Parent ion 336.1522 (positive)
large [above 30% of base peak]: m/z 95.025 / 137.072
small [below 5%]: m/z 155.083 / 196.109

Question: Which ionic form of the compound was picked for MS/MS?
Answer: [M+H]+
Question: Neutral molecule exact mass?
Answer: 335.1445
Question: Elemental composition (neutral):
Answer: C17H19F2N3O2
Question: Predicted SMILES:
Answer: CC(C)n1cnc(C(=O)N2CC(O)CC2c2ccc(F)c(F)c2)c1
Question: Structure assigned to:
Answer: 5-(3,4-difluorophenyl)-1-[1-(propan-2-yl)-1H-imidazole-4-carbonyl]pyrrolidin-3-ol
Question: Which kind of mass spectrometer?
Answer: Bruker timsTOF Pro 2
Question: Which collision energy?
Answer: 40 eV
Question: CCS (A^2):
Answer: 175.5
